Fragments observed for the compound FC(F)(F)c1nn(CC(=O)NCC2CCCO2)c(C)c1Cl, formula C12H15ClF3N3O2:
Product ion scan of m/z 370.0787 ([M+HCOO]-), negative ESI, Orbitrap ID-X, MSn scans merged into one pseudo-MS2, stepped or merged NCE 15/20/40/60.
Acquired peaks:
324.0730:100[C12H14ClF3N3O2-] 44.9978:49 197.0098:36[C6H5ClF3N2-] 182.9941:20[C5H3ClF3N2-] 68.9957:13[CF3-]
